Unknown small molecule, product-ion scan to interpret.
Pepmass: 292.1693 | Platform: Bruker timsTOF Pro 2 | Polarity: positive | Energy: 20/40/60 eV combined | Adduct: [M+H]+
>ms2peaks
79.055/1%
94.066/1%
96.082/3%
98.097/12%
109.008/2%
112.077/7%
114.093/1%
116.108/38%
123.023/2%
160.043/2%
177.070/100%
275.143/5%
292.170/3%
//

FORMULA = C12H25N3O3S
SMILES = C1C(C)OC(C)CN1S(=O)(=O)N1CCC(N)CC1C
